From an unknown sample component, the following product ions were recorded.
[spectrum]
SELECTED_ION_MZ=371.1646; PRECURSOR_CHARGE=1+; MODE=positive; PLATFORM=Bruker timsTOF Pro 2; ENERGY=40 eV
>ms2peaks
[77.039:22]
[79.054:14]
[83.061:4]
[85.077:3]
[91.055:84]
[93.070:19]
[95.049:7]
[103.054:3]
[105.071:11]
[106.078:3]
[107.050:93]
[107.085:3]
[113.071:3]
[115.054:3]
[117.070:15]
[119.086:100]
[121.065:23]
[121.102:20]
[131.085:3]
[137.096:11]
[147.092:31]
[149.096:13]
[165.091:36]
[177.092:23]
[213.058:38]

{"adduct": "[M+H]+", "formula": "C17H26N2O5S", "smiles": "CCOC(=O)N1CCN(S(=O)(=O)c2cc(C(C)C)ccc2OC)CC1", "name": "ethyl 4-[2-methoxy-5-(propan-2-yl)benzenesulfonyl]piperazine-1-carboxylate"}
